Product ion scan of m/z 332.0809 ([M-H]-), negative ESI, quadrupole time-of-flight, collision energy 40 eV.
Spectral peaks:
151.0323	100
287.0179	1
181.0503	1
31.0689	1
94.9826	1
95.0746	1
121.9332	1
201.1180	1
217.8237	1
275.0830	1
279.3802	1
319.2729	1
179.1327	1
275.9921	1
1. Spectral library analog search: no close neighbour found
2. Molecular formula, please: C16H16ClN3O3
3. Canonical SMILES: Cn1cc(C(=O)N2CC(C(=O)O)C(c3ccc(Cl)cc3)C2)cn1
4. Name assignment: (3S,4R)-4-(4-chlorophenyl)-1-(1-methyl-1H-pyrazole-4-carbonyl)pyrrolidine-3-carboxylic acid
